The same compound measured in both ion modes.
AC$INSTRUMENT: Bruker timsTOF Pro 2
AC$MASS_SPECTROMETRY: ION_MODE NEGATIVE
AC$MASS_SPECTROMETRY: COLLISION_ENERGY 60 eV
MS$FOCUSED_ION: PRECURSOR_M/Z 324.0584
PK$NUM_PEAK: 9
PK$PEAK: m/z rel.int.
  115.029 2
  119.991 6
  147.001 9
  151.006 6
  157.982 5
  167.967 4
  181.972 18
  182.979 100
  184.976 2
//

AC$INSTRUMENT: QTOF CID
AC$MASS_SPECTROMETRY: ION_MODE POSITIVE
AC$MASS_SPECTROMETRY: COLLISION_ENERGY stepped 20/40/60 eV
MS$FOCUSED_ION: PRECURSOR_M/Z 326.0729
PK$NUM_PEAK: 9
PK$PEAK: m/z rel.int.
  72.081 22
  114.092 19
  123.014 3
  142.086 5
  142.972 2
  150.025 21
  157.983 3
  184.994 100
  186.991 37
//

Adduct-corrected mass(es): 325.0657 from 324.0584 as [M-H]-, 325.0656 from 326.0729 as [M+H]+.
{"formula": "C14H16ClN3O2S", "fragments": "from the [M+H]+ precursor, 184.994 C7H6ClN2S+; 150.025 C7H6N2S+; 142.086 C7H12NO2+; 114.092 C6H12NO+; 72.081 C4H10N+", "smiles": "c12ccc(Cl)cc1nc(NC(=O)C(NC(C)=O)C(C)C)s2"}
